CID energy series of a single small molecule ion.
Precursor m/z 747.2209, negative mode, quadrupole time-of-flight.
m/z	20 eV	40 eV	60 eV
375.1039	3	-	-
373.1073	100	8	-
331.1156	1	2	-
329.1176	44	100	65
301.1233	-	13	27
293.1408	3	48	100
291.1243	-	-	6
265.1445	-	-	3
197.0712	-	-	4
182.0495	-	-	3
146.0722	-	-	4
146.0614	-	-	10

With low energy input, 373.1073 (C18H18ClN4O3-) is the prominent product ion; with high energy input, 293.1408 (C17H17N4O-) is.
Ion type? [2M-H]-. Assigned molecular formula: C18H19ClN4O3. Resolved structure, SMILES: CC(C(=O)O)c1cccc(NC(=O)c2nc(N3CCCC3)ncc2Cl)c1. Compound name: 2-{3-[5-chloro-2-(pyrrolidin-1-yl)pyrimidine-4-amido]phenyl}propanoic acid.
